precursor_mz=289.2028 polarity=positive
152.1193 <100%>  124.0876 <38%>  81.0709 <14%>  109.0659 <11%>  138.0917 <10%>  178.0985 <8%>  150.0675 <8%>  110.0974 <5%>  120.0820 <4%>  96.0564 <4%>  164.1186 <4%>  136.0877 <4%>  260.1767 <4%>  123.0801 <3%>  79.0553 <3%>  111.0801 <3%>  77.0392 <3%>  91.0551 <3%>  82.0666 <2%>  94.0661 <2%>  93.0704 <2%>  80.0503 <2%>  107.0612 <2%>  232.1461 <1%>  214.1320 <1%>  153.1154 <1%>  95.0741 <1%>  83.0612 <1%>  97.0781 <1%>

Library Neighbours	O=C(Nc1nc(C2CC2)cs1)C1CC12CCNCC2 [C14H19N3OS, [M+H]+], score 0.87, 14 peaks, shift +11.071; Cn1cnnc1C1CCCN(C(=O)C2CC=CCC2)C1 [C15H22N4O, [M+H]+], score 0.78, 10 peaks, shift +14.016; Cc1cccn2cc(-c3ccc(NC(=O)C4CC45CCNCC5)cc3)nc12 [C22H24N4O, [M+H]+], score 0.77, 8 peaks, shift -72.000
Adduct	[M+H]+
Formula	C16H24N4O
Fragments	178.0985 C9H12N3O+, 152.1193 C8H14N3+, 150.0675 C7H8N3O+, 138.0917 C8H12NO+, 124.0876 C6H10N3+, 110.0974 C7H12N+, 109.0659 C7H9O+, 81.0709 C6H9+
Smiles	CCn1nc(NC(=O)C2CC23CCNCC3)cc1C1CC1
Instrument	Bruker timsTOF Pro 2
Collision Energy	40 eV
Ccs	177.9
